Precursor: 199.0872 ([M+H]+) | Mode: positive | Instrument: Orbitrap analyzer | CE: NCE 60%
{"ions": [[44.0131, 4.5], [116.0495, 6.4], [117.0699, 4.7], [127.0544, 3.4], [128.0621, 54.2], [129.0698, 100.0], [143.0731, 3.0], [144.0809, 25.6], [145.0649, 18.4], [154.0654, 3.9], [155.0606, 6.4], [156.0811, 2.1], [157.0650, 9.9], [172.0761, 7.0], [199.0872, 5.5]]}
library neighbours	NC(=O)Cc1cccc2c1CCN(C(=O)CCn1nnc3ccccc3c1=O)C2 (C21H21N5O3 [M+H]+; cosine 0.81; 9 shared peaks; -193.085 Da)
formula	C12H10N2O
precursor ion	C12H11N2O+
fragments	155.0606 C10H7N2+; 154.0654 C11H8N+
smiles	Cc1cc2nc(N)oc2c2ccccc12
